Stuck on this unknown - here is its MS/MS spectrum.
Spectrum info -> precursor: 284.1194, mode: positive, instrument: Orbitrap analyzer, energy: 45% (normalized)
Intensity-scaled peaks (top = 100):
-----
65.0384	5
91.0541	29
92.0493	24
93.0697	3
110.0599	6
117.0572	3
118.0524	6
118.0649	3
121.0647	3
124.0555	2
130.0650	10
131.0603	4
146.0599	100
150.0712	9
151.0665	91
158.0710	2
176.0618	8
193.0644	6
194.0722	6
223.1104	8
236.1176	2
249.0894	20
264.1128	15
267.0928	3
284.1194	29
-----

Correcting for [M+H]+, the parent compound comes out at 284.1194 - 1.0073 = 283.1121 Da.
Tolerance 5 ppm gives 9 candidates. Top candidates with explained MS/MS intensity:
C16H14FN3O +0.1 ppm, 100%
C8H18FN5O3S +2.4 ppm, 46%
C13H15F2N3O2 -3.9 ppm, 87%
Note: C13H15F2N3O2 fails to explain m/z 236.1176, but C16H14FN3O accounts for it as C15H14N3+.
C16H14FN3O explains the most fragment signal, so it is taken as the formula (+0.1 ppm, 11 rings plus double bonds).
Peak-by-peak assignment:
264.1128 C16H14N3O+, loss of hydrogen fluoride (FH)
249.0894 C15H11N3O+, loss of CH4F
223.1104 C14H13N3+, loss of C2H2FO
194.0722 C9H9FN3O+, loss of C7H6
176.0618 C9H7FN3+, loss of C7H8O
151.0665 C8H8FN2+, loss of C8H7NO
93.0697 C7H9+, loss of C9H6FN3O
91.0541 C7H7+, loss of C9H8FN3O
Matched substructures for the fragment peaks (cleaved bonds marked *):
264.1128 *Cc1nc2ccc(N)cc2c(=O)n1-c1ccccc1C
249.0894 *c1nc2ccc(N)cc2c(=O)n1-c1ccccc1C
194.0722 *n1c(CF)nc2ccc(N)cc2c1=O
93.0697 *c1ccccc1C
Here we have afloqualone, C16H14FN3O, whose SMILES is c12cc(N)ccc1nc(CF)n(-c1ccccc1C)c2=O.
